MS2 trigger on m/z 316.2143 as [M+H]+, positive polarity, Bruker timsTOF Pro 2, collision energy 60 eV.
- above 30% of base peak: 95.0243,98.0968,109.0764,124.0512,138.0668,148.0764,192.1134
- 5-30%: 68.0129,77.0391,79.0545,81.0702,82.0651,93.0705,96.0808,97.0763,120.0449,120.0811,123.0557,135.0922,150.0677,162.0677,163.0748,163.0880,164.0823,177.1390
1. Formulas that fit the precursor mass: C15H30N3O2P (-1.7 ppm), C17H25N5O (+3.5 ppm), C17H33NS2 (+5.0 ppm), C14H29N5OS (-7.2 ppm), C12H25F4N5 (+7.7 ppm); 10 CHNOPSFCl formulas within 10 ppm
2. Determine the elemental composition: C17H25N5O
3. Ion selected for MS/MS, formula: C17H26N5O+
4. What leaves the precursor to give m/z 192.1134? C7H12N2
5. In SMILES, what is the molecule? CCOc1cc(N2CCC(Cn3nc(C)cc3C)CC2)ncn1
